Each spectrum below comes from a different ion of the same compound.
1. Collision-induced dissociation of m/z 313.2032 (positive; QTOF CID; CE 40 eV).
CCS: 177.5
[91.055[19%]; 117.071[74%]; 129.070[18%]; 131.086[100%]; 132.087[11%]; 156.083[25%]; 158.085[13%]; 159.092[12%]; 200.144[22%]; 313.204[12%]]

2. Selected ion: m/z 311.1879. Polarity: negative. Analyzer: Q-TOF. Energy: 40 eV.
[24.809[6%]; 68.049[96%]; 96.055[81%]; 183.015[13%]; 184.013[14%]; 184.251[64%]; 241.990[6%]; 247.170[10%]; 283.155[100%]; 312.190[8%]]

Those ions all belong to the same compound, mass 312.1959 from 313.2032 as [M+H]+, 312.1952 from 311.1879 as [M-H]-.
Which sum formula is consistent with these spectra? C18H24N4O
What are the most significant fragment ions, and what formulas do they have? from the [M+H]+ precursor, 200.144 C14H18N+, 156.083 C11H10N+, 131.086 C10H11+, 117.071 C9H9+, 91.055 C7H7+
Putative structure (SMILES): CCn1nncc1C(=O)NCC1CCC(C)(C)c2ccccc21
Structure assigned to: N-[(4,4-dimethyl-1,2,3,4-tetrahydronaphthalen-1-yl)methyl]-1-ethyl-1H-1,2,3-triazole-5-carboxamide
